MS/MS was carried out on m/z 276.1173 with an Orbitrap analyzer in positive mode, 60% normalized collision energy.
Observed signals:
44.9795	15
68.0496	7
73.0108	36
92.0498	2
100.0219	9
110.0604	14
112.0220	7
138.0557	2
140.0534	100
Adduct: [M+H]+
Neutral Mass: 275.1092
Precursor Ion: C14H18N3OS+
Fragments: 140.0534 C7H10NS+, 100.0219 C4H6NS+, 68.0496 C4H6N+
Formula: C14H17N3OS
Rdbe: 8
Groups: amide, pyridine, thiazole
Smiles: Cc1cccc(C(=O)NC(C)(C)c2nc(C)cs2)n1
